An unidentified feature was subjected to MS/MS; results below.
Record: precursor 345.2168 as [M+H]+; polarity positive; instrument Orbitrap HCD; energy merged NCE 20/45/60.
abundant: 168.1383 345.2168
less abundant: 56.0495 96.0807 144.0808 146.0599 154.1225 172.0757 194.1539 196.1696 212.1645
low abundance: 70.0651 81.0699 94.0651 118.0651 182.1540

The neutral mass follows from [M+H]+ as 345.2168 - 1.0073 = 344.2095 Da.
How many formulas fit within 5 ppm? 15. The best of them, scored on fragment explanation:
C20H28N2O3 -1.4 ppm, 100%
C14H29N6O2P +1.6 ppm, 84%
C13H25FN8O2 +3.1 ppm, 84%
Looks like C20H28N2O3 is the answer: fragments fit, -1.4 ppm, RDBE 8.
Key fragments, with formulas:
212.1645 C12H22NO2+, loss of C8H7NO
196.1696 C12H22NO+, loss of C8H7NO2
194.1539 C12H20NO+, loss of C8H9NO2
172.0757 C11H10NO+, loss of C9H19NO2
168.1383 C10H18NO+, loss of C10H11NO2
154.1225 C9H16NO+, loss of C11H13NO2
146.0599 C9H8NO+, loss of C11H21NO2
Give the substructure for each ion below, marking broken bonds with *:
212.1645 *CC(O)CN1CCC2(CCOCC2)CC1
196.1696 *CC(*)CN1CCC2(CCOCC2)CC1
194.1539 *CC(*)CN1CCC2(CCOCC2)CC1
172.0757 *CC(*)COc1ccc2cc[nH]c2c1
Solution: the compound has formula C20H28N2O3 and SMILES OC(COc1ccc2cc[nH]c2c1)CN1CCC2(CCOCC2)CC1.
